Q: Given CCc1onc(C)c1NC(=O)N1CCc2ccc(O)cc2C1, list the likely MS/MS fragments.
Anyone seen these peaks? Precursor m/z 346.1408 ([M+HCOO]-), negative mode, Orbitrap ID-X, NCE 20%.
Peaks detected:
44.9977:7 110.0242:3
112.0399:8 146.0605:18
148.0762:11 151.0506:3
152.0585:10 174.0554:3
201.0662:10 257.1289:4
259.1081:7 300.1347:100
